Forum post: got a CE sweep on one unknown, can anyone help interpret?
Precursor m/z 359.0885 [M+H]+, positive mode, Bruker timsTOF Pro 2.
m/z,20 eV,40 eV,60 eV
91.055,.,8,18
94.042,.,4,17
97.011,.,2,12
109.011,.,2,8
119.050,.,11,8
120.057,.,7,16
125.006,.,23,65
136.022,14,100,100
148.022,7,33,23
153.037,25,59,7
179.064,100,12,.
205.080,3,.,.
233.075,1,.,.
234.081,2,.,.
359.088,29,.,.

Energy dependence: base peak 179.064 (C9H11N2S+) at low CE -> 136.022 (C7H6NS+) at high CE.
1. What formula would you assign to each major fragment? 179.064 C9H11N2S+, 153.037 C8H9OS+, 148.022 C8H6NS+, 136.022 C7H6NS+, 125.006 C6H5OS+, 97.011 C5H5S+, 94.042 C6H6O+
2. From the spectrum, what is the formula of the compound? C18H18N2O2S2
3. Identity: N-[(1,3-benzothiazol-2-yl)methyl]-2-[(4-hydroxyphenyl)sulfanyl]-N-methylpropanamide
4. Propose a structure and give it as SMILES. CC(Sc1ccc(O)cc1)C(=O)N(C)Cc1nc2ccccc2s1
